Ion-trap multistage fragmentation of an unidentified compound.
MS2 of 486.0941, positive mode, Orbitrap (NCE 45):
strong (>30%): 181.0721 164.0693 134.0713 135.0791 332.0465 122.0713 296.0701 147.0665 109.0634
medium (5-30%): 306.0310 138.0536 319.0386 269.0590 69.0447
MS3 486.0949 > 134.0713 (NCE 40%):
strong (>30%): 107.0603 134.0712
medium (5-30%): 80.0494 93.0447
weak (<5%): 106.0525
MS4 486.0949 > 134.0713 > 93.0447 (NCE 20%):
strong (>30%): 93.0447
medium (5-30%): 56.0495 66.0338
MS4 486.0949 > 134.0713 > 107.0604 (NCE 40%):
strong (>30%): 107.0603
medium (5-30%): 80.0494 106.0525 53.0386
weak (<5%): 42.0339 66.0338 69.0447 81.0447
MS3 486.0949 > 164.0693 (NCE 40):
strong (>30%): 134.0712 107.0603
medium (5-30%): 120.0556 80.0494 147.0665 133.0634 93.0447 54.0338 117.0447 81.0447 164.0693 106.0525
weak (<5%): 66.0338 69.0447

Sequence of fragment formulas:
C20H18Cl2N9O2+ -(C13H10Cl2N6O2)-> C7H8N3+ -(C2H3N)-> C5H5N2+
C20H18Cl2N9O2+ -(C13H10Cl2N6O2)-> C7H8N3+ -(CHN)-> C6H7N2+
{"adduct": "[M+H]+", "formula": "C20H17Cl2N9O2", "class": "Pyrimidines and pyrimidine derivatives", "smiles": "Nc1nc(NCCNc2ncc(-n3ccnc3)c(-c3ccc(Cl)cc3Cl)n2)ccc1[N+](=O)[O-]"}
